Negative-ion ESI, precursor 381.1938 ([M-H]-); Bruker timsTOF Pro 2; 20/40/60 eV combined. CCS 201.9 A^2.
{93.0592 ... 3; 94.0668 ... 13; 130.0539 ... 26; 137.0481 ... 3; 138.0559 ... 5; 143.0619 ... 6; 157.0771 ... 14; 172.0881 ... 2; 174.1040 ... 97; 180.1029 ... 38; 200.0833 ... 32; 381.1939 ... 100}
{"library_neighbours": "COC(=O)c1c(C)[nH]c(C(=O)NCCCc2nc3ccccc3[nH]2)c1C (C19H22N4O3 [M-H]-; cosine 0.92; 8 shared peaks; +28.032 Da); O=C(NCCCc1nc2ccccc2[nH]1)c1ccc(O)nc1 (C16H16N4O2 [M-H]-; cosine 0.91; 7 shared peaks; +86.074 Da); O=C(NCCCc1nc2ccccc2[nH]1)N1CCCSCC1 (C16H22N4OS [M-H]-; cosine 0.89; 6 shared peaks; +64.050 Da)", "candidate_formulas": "C21H26N4O3 (+1.5 ppm), C15H27N8O2P (+4.2 ppm), C16H35ClN4S2 (+5.0 ppm), C15H31ClN4O5 (+7.3 ppm); 61 CHNOPSFCl formulas within 10 ppm", "formula": "C21H26N4O3", "groups": "ester, amide, benzene ring, imidazole", "smiles": "Cc1[nH]c(C(=O)NCCCc2nc3ccccc3[nH]2)c(C)c1C(=O)OC(C)C", "name": "propan-2-yl 5-{[3-(1H-1,3-benzodiazol-2-yl)propyl]carbamoyl}-2,4-dimethyl-1H-pyrrole-3-carboxylate"}
